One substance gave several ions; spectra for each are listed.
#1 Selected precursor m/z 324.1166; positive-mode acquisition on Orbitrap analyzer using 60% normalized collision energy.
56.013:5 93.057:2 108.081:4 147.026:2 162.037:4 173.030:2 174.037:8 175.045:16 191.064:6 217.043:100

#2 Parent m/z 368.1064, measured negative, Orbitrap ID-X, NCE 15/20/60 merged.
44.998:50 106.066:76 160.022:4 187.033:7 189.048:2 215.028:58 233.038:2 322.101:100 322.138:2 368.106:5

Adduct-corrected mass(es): 323.1093 from 324.1166 as [M+H]+, 323.1082 from 368.1064 as [M+HCOO]-.
Question: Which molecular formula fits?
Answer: C18H17N3OS
Question: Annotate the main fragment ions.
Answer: from the [M+HCOO]- precursor, 322.101 C18H16N3OS-; 215.028 C11H7N2OS-; 187.033 C10H7N2S-; 160.022 C9H6NS-; 106.066 C7H8N-
Question: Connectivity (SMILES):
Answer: Cc1cccc(NC(=O)NCc2cncc(-c3ccsc3)c2)c1
